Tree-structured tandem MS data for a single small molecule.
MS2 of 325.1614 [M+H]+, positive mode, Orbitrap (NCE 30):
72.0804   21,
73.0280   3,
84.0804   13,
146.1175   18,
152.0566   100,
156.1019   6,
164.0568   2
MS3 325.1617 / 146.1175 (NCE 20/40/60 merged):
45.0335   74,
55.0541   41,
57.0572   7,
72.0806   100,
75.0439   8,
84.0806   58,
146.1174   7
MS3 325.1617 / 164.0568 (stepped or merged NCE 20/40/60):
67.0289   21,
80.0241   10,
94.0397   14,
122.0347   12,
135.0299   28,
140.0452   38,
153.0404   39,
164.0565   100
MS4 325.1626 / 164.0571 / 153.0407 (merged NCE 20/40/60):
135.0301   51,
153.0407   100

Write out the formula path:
C13H21N6O4+, minus C6H5N5O2 gives C7H16NO2+
C13H21N6O4+, minus C7H15NO3 gives C6H6N5O+
Q: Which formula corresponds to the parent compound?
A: C13H20N6O4
Q: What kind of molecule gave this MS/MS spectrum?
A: Amino acids, peptides, and analogues
Q: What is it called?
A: Valacyclovir
Q: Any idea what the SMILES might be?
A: CC(C)C(N)C(=O)OCCOCn1cnc2c(=O)nc(N)[nH]c21
